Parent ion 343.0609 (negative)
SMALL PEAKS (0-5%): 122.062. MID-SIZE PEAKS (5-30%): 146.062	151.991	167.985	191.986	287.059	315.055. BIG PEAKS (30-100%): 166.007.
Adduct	[M-H]-
Candidate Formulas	C16H13ClN4O3 (+1.6 ppm), C14H12N6O3S (-2.9 ppm), C7H17F4N4O3PS (-3.9 ppm), C12H11F3N6OS (+4.2 ppm), C8H16F4N2O6S (+4.8 ppm); 117 CHNOPSFCl formulas within 10 ppm
Formula	C16H13ClN4O3
Smiles	COc1cccc(-n2cc(C(=O)Nc3cccc(Cl)c3O)nn2)c1
Instrument	Bruker timsTOF Pro 2
Collision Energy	20 eV
Ccs	185.6
